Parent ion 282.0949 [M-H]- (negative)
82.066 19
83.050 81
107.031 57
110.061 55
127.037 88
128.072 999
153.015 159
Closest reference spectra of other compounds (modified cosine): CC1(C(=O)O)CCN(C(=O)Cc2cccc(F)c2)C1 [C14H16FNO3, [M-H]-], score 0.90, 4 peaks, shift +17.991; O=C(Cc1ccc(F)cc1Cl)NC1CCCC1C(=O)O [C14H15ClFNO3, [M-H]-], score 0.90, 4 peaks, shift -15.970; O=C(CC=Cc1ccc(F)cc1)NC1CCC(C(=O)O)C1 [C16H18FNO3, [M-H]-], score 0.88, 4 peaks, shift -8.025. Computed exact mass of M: 283.1020. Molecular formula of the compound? C14H15F2NO3. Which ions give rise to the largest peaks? 128.072 C6H10NO2-; 127.037 C7H5F2-; 110.061 C6H8NO-; 83.050 C5H7O-. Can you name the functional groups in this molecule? carboxylic acid; amide; benzene ring; aryl fluoride. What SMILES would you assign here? O=C(Cc1ccc(F)c(F)c1)NC1CCCC1C(=O)O. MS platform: Bruker timsTOF Pro 2. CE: 60 eV. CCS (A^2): 165.8.
